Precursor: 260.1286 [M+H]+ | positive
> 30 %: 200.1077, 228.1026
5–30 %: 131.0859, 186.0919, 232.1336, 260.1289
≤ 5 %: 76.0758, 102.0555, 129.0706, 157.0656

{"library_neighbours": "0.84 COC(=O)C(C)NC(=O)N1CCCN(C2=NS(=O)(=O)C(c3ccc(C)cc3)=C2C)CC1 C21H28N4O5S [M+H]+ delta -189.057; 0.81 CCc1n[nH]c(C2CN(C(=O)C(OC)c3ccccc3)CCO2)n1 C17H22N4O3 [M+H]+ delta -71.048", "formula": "C15H17NO3", "fragments": "232.1336 C14H18NO2+, 228.1026 C14H14NO2+, 200.1077 C13H14NO+, 186.0919 C12H12NO+, 157.0656 C11H9O+, 131.0859 C10H11+", "rdbe": "8", "groups": "imide, methoxy, benzene ring", "smiles": "COCCN1C(=O)CC2(CCc3ccccc32)C1=O", "instrument": "Bruker timsTOF Pro 2", "collision_energy": "20 eV", "ccs": "156.2"}
